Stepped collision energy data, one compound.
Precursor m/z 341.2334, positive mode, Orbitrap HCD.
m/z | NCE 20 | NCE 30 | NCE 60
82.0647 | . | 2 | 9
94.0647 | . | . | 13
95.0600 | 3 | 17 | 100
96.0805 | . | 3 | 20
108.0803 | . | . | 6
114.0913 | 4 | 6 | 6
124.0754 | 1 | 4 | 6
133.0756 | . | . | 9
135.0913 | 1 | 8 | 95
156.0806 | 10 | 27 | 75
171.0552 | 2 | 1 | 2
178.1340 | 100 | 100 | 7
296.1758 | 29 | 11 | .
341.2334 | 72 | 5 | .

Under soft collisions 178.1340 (C10H16N3+) leads; under hard collisions 95.0600 (C5H7N2+) leads.
The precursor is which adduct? [M+H]+. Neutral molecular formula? C20H28N4O. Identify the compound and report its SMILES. CC(C)c1ccccc1NC(=O)CN1CCC(Cc2cnn(C)c2)C1.
